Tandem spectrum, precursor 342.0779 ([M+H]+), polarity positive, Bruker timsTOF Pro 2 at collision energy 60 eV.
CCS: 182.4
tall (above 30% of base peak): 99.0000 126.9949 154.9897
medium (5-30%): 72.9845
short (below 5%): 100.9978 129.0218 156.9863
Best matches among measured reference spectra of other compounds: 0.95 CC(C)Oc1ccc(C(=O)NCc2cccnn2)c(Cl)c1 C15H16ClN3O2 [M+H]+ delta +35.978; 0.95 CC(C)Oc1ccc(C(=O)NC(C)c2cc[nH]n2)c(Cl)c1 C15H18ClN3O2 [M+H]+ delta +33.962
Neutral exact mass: 341.0698
Which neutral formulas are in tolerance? C13H22Cl2NO3P (-2.4 ppm), C15H17Cl2N3O2 (+2.5 ppm), C14H11N7O2S (+3.3 ppm), C7H13F5N5O3P (+8.8 ppm); 97 CHNOPSFCl formulas within 10 ppm
Molecular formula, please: C15H17Cl2N3O2
Give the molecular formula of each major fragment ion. 154.9897 C7H4ClO2+; 129.0218 C5H6ClN2+; 126.9949 C6H4ClO+; 99.0000 C5H4Cl+
How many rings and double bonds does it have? 8
Propose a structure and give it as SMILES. CC(C)Oc1ccc(C(=O)NCc2nn(C)cc2Cl)c(Cl)c1
